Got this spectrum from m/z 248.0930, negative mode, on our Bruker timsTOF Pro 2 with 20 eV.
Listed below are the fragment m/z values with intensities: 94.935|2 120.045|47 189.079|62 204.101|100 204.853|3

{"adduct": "[M-H]-", "formula": "C13H15NO4", "precursor_ion": "C13H14NO4-", "fragments": "204.101 C12H14NO2-; 189.079 C11H11NO2-; 120.045 C7H6NO-", "smiles": "C(=O)(O)C(NC(=O)C1CC1)c1ccc(OC)cc1", "name": "2-(cyclopropylformamido)-2-(4-methoxyphenyl)acetic acid"}
